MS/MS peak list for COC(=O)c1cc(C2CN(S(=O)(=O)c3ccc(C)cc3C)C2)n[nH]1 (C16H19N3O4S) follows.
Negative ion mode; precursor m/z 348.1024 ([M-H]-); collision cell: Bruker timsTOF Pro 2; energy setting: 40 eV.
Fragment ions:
MAJOR [above 30% of base peak]: [151.0512 [C7H7N2O2-]; 169.0331 [C8H9O2S-]; 184.0439 [C8H10NO2S-]]
MODERATE [5-30%]: [105.0711 [C8H9-]; 120.0815; 178.0617 [C8H8N3O2-]; 210.0591 [C10H12NO2S-]; 348.1032 [C16H18N3O4S-]]
Collision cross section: 180.2
